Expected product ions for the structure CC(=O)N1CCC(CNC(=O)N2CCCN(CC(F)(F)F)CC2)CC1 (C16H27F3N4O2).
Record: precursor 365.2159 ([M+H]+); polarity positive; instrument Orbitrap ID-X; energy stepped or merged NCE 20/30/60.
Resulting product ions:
strong (>30%): 183.1107 [C7H14F3N2+]
medium (5-30%): 181.0587 [C6H8F3N2O+] 140.0683 [C5H9F3N+] 58.0651 [C3H8N+] 141.1024 [C7H13N2O+] 209.0900 [C8H12F3N2O+] 365.2157 [C16H28F3N4O2+] 155.0792 [C5H10F3N2+]
weak (<5%): 126.0526 [C4H7F3N+] 98.0839 [C5H10N2+] 98.0964 [C6H12N+] 112.0369 [C3H5F3N+] 56.0495 [C3H6N+] 44.0495 [C2H6N+]
